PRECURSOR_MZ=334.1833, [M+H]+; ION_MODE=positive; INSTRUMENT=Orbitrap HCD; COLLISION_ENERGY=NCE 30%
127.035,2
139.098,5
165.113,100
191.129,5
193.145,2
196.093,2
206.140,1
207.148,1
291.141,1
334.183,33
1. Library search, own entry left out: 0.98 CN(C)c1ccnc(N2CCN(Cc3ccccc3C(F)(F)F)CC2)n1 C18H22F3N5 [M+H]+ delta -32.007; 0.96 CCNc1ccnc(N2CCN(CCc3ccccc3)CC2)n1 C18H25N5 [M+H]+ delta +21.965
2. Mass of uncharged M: 333.1765
3. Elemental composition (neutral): C17H21F2N5
4. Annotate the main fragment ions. 191.129 C10H15N4+; 165.113 C8H13N4+; 139.098 C6H11N4+
5. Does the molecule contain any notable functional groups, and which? tertiary amine; benzene ring; piperazine; pyrimidine; aryl fluoride
6. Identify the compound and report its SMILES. CCNc1ccnc(N2CCN(Cc3ccc(F)c(F)c3)CC2)n1
